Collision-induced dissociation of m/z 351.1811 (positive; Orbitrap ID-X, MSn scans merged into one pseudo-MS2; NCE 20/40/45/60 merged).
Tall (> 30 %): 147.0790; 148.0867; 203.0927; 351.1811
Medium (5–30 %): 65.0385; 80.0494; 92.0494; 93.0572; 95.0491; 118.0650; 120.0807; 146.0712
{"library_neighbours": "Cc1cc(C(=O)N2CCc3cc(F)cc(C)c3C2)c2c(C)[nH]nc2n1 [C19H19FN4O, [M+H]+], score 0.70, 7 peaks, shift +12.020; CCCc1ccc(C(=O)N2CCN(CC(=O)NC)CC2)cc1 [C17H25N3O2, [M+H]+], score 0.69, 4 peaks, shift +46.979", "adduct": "[M+H]+", "formula": "C20H22N4O2", "precursor_ion": "C20H23N4O2+", "fragments": "203.0927 C10H11N4O+, 148.0867 C8H10N3+, 147.0790 C8H9N3+, 146.0712 C8H8N3+, 120.0807 C8H10N+", "smiles": "Cc1cc(C(=O)N2CCC(CO)(c3ccccc3)C2)c2c(C)[nH]nc2n1"}
